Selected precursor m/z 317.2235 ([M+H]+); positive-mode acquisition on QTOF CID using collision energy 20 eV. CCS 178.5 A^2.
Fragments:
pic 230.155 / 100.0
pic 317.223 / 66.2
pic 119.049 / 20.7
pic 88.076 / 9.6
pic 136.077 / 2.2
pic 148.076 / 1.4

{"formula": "C19H28N2O2", "smiles": "Cc1ccc(C(=O)NCC2(N3CCOCC3)CCCCC2)cc1"}
